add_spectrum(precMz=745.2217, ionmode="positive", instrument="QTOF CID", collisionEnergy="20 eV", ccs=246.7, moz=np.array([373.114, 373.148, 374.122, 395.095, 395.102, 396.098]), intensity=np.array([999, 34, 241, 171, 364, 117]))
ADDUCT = [2M+H]+
NEUTRAL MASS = 372.1068
FORMULA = C15H18F2N4O3S
